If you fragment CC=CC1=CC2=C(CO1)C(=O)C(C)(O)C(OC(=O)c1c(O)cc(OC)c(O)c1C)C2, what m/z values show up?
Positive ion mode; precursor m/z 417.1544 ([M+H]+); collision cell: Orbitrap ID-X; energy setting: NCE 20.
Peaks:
        mz  Intensity assignment
--------------------------------
   237.113        376  C13H17O4+
   219.102         75  C13H15O3+
   191.107         24  C12H15O2+
   181.050        999    C9H9O4+
